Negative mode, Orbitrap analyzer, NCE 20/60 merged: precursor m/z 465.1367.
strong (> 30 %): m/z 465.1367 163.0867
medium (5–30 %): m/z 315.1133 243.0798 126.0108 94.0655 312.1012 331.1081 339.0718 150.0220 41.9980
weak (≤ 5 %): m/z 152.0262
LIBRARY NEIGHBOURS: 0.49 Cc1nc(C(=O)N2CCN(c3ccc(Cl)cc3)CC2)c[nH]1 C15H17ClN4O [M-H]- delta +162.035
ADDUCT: [M-H]-
CANDIDATE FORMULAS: C21H27ClN4O4S (-0.4 ppm), C17H17F3N10O3 (+0.6 ppm), C26H26O6S (-2.2 ppm), C15H27F4N4O4PS (+2.8 ppm); 165 CHNOPSFCl formulas within 5 ppm
FORMULA: C21H27ClN4O4S
RDBE: 10
SMILES: c1ccc(Cl)cc1N1CCN(C(=O)c2[nH]c(C)c(S(=O)(=O)N3CCOCC3)c2C)CC1
NAME: 4-({5-[4-(3-CHLOROPHENYL)PIPERAZINE-1-CARBONYL]-2,4-DIMETHYL-1H-PYRROL-3-YL}SULFONYL)MORPHOLINE
